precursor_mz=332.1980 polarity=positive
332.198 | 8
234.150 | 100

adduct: [M+H]+
formula: C18H25N3O3
groups: tertiary amine; benzene ring; morpholine
smiles: CCc1nnc(CN2CC(COc3ccccc3)OC(C)(C)C2)o1
instrument: Bruker timsTOF Pro 2
collision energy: 20 eV
ccs: 181.9
